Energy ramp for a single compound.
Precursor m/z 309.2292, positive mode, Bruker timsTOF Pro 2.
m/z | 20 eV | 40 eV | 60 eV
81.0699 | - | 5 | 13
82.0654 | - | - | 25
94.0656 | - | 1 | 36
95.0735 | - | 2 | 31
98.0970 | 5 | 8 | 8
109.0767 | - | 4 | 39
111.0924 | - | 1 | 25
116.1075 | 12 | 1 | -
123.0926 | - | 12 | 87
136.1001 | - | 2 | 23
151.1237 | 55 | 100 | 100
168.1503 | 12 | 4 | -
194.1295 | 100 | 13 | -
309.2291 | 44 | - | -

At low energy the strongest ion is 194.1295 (C10H16N3O+), but at high energy 151.1237 (C9H15N2+) outgrows it.
1. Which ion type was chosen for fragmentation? [M+H]+
2. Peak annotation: 194.1295 C10H16N3O+, 168.1503 C9H18N3+, 151.1237 C9H15N2+, 136.1001 C8H12N2+, 123.0926 C7H11N2+, 116.1075 C6H14NO+, 111.0924 C6H11N2+, 109.0767 C6H9N2+
3. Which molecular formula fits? C16H28N4O2
4. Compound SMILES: Cc1nn(C)c(C)c1CC(C)NC(=O)NC1CCCCC1O
